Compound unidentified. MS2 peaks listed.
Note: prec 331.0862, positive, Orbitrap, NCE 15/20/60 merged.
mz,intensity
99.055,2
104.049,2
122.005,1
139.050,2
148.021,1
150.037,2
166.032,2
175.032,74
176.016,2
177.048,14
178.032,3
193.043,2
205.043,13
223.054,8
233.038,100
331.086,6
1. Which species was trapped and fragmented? [M+H]+
2. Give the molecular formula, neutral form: C15H14N4O3S
3. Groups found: amide, thiophene, pyrimidine
4. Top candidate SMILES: Cc1cc(NC(=O)Cn2cnc3sc4c(c3c2=O)CCC4)no1
